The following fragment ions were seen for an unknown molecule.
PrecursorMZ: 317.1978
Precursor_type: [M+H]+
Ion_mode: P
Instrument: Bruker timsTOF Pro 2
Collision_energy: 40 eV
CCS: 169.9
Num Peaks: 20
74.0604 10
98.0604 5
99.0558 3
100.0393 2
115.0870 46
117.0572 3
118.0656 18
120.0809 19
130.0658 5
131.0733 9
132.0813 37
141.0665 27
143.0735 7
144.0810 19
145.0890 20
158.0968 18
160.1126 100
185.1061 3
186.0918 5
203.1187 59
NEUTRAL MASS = 316.1899
PRECURSOR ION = C17H25N4O2+
FRAGMENTS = 203.1187 C12H15N2O+, 160.1126 C11H14N+, 145.0890 C10H11N+, 144.0810 C10H10N+, 141.0665 C6H9N2O2+, 132.0813 C9H10N+, 120.0809 C8H10N+, 115.0870 C5H11N2O+
FORMULA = C17H24N4O2
RDBE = 8
SMILES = CC(=O)NC1CN(C(=O)NCC2CCN(C)c3ccccc32)C1
